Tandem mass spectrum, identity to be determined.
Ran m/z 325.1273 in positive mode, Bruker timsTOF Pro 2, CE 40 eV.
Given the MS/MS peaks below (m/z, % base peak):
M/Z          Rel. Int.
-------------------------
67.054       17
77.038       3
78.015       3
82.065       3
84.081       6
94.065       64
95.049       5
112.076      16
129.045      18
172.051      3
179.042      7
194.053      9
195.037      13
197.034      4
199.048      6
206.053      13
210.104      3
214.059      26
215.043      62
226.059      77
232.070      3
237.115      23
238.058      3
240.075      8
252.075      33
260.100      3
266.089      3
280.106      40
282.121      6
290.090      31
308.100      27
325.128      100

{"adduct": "[M+H]+", "formula": "C15H15F3N4O", "smiles": "NC(=O)C1CCCN(c2nc(C(F)(F)F)nc3ccccc23)C1", "name": "1-[2-(trifluoromethyl)quinazolin-4-yl]piperidine-3-carboxamide"}
